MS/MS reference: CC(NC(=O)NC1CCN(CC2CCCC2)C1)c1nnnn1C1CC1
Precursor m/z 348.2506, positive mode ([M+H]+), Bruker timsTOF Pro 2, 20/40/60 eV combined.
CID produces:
#mz  intensity
70.0665  0.03
83.0866  0.05
85.0407  0.04
113.0718  0.13
152.1440  0.08
169.1704  0.23
195.1500  0.84
238.1920  0.10
265.2029  0.24
305.2347  0.13
348.2511  1.00
